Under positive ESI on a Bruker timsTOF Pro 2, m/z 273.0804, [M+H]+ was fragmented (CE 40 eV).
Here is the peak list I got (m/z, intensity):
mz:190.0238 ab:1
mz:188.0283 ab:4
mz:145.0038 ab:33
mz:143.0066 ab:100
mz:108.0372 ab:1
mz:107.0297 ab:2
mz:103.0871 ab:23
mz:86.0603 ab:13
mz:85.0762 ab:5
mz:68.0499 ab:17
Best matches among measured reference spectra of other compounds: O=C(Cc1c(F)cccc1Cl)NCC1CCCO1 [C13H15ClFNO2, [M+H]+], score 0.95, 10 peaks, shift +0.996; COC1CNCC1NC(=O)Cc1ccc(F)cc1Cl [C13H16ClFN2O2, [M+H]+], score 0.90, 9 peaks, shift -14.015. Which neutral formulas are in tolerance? C12H14ClFN2O2 (+1.2 ppm), C14H18Cl2O (-1.3 ppm), C9H12N4O6 (-9.4 ppm); 32 CHNOPSFCl formulas within 10 ppm. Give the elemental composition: C12H14ClFN2O2. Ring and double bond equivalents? 6. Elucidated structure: O=C(Cc1c(F)cccc1Cl)NC1CNCC1O. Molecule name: rac-2-(2-chloro-6-fluorophenyl)-N-[(3R,4S)-4-hydroxypyrrolidin-3-yl]acetamide.
